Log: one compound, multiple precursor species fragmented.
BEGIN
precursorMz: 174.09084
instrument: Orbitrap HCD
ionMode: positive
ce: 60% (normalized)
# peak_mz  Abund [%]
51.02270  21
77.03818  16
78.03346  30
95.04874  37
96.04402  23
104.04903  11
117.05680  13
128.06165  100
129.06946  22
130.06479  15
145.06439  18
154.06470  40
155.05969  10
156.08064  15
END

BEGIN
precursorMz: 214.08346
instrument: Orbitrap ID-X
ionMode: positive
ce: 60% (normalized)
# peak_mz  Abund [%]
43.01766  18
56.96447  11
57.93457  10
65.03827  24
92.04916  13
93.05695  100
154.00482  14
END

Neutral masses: 191.0941 from 174.09084 as [M+H-H2O]+; 191.0942 from 214.08346 as [M+Na]+.
Based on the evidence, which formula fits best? C11H13NO2
Q: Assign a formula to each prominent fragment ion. from the [M+Na]+ precursor, 93.05695 C6H7N+, 92.04916 C6H6N+
Report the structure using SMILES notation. OC(=O)c1ccccc1N1CCCC1
